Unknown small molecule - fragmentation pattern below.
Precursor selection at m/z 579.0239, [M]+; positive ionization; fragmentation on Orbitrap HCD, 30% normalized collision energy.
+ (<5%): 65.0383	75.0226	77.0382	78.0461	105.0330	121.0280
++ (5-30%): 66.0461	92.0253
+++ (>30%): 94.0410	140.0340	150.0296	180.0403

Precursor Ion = C20H15N6O11S2+
Formula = C20H15N6O11S2+
Smiles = COc1cc([N+](=O)[O-])ccc1-[n+]1nc(-c2ccc(S(=O)(=O)O)cc2S(=O)(=O)O)nn1-c1ccc([N+](=O)[O-])cc1
Name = WST-8
